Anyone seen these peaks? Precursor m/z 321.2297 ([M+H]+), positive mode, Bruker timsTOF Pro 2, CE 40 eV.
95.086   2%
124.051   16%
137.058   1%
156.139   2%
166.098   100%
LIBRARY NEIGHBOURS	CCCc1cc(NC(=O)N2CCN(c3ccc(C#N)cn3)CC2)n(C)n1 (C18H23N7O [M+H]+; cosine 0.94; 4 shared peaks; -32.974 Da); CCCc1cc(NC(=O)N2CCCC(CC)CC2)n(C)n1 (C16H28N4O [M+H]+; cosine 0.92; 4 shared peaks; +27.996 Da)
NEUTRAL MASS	320.2212
FORMULA	C17H28N4O2
SMILES	CCCc1cc(NC(=O)N2CCOC3(CCCCC3)C2)n(C)n1
